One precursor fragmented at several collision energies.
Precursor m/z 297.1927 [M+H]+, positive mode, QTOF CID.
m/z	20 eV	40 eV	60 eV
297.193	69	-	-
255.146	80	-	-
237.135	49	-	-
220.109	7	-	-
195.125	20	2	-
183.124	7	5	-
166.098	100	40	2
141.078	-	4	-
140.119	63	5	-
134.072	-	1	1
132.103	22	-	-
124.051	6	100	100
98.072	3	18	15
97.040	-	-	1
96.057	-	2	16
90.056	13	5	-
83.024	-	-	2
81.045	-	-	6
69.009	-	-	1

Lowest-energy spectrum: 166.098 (C8H12N3O+) on top. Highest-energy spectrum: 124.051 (C5H6N3O+) on top.
1. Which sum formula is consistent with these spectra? C14H24N4O3
2. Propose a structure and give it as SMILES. Cc1cc(NC(=O)NCCC(=O)OC(C)C)nn1C(C)C
3. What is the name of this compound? propan-2-yl 3-({[5-methyl-1-(propan-2-yl)-1H-pyrazol-3-yl]carbamoyl}amino)propanoate
